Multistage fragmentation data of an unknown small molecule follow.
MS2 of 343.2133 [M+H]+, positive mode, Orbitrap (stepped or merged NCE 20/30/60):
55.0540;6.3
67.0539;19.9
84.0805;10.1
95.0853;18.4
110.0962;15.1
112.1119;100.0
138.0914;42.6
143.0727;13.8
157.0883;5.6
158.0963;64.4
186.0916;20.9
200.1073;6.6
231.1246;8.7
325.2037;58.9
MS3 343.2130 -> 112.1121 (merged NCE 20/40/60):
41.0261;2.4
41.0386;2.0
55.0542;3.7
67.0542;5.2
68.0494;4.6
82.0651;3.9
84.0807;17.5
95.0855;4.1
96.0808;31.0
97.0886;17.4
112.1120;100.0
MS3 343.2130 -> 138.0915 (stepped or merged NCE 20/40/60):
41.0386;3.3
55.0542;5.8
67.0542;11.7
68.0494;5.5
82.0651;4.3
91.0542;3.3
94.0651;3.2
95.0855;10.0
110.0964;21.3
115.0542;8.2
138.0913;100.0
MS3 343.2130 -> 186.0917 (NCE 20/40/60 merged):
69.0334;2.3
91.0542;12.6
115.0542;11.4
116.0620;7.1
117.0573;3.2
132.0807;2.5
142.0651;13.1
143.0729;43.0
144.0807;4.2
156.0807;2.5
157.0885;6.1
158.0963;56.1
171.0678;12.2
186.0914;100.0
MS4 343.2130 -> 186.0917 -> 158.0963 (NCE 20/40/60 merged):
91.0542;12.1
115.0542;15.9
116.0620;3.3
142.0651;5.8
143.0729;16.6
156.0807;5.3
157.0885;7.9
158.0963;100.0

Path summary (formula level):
C19H27N4O2+ -(C12H13N3O2)-> C7H14N+
C19H27N4O2+ -(C11H15N3O)-> C8H12NO+
{"formula": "C19H26N4O2", "smiles": "Cc1ccc(-n2nnc(CC(=O)N3CCCC3C(C)(C)O)c2C)cc1"}
